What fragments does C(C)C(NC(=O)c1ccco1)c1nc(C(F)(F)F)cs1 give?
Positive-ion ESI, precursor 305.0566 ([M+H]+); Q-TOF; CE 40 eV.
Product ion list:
BIG PEAKS, > 30 %: 174.0189 / 95.0130 / 194.0249 | MID-SIZE PEAKS, 5–30 %: 165.9935 / 112.0398 / 106.9763 / 176.0153 | SMALL PEAKS, ≤ 5 %: 154.0129 / 196.0212
CCS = 158.5
